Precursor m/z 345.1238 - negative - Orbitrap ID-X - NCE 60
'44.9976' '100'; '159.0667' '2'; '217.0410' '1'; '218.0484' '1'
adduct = [M+Cl]-
formula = C16H18N6O
rdbe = 11
